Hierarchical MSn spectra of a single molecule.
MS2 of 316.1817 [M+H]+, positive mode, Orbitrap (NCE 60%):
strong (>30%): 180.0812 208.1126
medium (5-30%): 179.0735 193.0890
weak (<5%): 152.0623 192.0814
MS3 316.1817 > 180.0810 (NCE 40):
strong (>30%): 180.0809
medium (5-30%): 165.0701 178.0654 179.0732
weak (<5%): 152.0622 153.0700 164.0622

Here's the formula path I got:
C21H22N3+ -(C8H12N2)-> C13H10N+
What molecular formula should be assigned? C21H21N3. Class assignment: Carbazoles. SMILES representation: c1c(CNCc2ccccn2)ccc2c1c1ccccc1n2CC. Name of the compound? cmp-5.
